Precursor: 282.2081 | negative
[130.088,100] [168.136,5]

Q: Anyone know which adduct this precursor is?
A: [M-H]-
Q: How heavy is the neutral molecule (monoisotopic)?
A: 283.2147
Q: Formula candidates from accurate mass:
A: C16H29NO3 (+2.2 ppm), C14H26FN5 (-6.5 ppm), C9H26FN7O2 (+7.7 ppm)
Q: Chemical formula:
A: C16H29NO3
Q: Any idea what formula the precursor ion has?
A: C16H28NO3-
Q: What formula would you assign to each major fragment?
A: 130.088 C6H12NO2-
Q: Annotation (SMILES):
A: CC(C)CC(NC(=O)C1CCC(C(C)C)CC1)C(=O)O
Q: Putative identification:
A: (2R)-4-methyl-2-{[(1r,4r)-4-(propan-2-yl)cyclohexyl]formamido}pentanoic acid
Q: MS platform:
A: Bruker timsTOF Pro 2
Q: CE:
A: 60 eV
Q: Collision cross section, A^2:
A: 182.8
